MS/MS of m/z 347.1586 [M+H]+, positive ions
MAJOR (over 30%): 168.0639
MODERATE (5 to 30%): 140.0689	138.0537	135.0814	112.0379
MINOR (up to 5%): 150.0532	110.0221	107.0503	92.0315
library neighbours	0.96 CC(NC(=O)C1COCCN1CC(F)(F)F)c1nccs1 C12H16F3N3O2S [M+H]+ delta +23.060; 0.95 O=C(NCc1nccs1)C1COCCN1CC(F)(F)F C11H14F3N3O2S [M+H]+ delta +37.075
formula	C16H21F3N2O3
precursor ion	C16H22F3N2O3+
fragments	168.0639 C6H9F3NO+; 140.0689 C5H9F3N+; 112.0379 C3H5F3N+
groups	amide; tertiary amine; benzene ring; morpholine; trifluoromethyl
name	N-[(3-ethoxyphenyl)methyl]-4-(2,2,2-trifluoroethyl)morpholine-3-carboxamide
smiles	CCOc1cccc(CNC(=O)C2COCCN2CC(F)(F)F)c1
instrument	Bruker timsTOF Pro 2
collision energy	40 eV
ccs	180.0
